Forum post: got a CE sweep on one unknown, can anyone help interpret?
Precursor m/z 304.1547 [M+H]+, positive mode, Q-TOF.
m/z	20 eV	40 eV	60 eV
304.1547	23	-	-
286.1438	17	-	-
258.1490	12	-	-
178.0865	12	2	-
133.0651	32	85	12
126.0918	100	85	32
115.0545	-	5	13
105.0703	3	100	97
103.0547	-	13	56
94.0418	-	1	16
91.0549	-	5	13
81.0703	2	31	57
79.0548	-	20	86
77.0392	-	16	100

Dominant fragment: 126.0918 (C7H12NO+) at low energy, 77.0392 (C6H5+) at high energy.
FORMULA: C17H21NO4
SMILES: OC(=O)C1CCC(NC(=O)C2(Oc3ccccc3)CC2)CC1
